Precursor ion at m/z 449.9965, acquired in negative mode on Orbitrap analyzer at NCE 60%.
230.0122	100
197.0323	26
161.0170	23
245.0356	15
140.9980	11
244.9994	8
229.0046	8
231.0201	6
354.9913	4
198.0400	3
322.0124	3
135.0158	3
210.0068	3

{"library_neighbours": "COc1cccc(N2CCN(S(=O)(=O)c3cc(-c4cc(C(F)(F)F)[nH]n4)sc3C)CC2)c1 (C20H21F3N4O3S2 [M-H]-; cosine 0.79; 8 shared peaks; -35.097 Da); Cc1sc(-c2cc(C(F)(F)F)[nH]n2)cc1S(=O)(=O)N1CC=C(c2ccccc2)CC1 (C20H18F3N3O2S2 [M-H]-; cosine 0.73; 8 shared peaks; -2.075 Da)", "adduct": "[M-H]-", "neutral_mass": "451.0039", "candidate_formulas": "C16H13ClF3N3O3S2 (-0.3 ppm), C20H10N3O6PS (+2.2 ppm), C24H6ClF4NO2 (+3.2 ppm); 177 CHNOPSFCl formulas within 5 ppm", "formula": "C16H13ClF3N3O3S2", "precursor_ion": "C16H12ClF3N3O3S2-", "groups": "methoxy; aniline nitrogen; sulfonamide; benzene ring; thiophene; pyrazole; trifluoromethyl", "smiles": "COc1ccc(Cl)cc1NS(=O)(=O)c1cc(-c2cc(C(F)(F)F)[nH]n2)sc1C"}
